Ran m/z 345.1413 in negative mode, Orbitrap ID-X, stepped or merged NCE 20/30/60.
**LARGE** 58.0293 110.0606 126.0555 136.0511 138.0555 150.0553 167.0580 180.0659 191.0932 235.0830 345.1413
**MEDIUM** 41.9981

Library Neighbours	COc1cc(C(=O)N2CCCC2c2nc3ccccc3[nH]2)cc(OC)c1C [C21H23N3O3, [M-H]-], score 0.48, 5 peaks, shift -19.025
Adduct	[M-H]-
Candidate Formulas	C13H22N4O7 (-0.8 ppm), C12H28FN2O4PS (-1.6 ppm), C13H28ClFN2O3S (-2.1 ppm), C14H23FN4O3S (+3.1 ppm), C13H25ClF2N2O4 (+4.3 ppm); 35 CHNOPSFCl formulas within 5 ppm
Formula	C13H22N4O7
Precursor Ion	C13H21N4O7-
Class	Carboxylic acid derivatives
Groups	carboxylic acid; amide; alcohol; methoxy; guanidine
Smiles	C(C)(=O)NC1C(N=C(N)N)C=C(C(=O)O)OC1C(OC)C(O)CO
Name	Laninamivir
